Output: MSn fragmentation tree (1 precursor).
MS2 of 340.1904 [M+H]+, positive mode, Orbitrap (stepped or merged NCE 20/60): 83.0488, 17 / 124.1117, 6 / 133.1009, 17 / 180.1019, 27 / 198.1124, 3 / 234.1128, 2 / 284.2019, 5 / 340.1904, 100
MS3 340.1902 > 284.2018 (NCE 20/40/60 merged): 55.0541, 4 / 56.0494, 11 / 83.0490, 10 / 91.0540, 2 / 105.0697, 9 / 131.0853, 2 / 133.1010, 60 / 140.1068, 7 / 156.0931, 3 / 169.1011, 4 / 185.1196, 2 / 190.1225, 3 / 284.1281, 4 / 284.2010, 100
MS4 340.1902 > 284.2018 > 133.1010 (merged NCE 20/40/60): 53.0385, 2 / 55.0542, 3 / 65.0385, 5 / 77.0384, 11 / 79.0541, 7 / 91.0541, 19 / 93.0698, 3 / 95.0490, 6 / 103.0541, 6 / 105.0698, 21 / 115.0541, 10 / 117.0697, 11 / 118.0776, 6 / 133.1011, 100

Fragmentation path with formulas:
C21H26NO3+ -(C2O2)-> C19H26NO+
Question: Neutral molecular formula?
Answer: C21H25NO3
Question: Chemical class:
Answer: Quinolines and derivatives / Phenylquinolines
Question: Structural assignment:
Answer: Cc1cc(C)c(-c2c(O)c3c(n(C)c2=O)CC(C)(C)CC3=O)c(C)c1
Question: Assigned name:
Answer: 4-hydroxy-1,7,7-trimethyl-3-(2,4,6-trimethylphenyl)-6,8-dihydroquinoline-2,5-dione
